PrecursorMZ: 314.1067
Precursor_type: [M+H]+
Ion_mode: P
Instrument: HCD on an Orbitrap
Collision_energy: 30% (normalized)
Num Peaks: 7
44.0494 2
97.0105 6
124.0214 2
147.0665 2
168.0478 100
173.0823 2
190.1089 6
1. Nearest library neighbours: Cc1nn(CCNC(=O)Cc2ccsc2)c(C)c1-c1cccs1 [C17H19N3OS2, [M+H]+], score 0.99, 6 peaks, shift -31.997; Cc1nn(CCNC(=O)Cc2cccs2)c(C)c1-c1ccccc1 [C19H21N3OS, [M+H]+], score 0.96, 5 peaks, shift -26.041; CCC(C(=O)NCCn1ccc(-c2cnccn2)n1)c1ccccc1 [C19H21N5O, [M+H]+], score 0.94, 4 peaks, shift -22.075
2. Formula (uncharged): C15H15N5OS
3. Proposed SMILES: O=C(Cc1ccsc1)NCCn1ccc(-c2cnccn2)n1
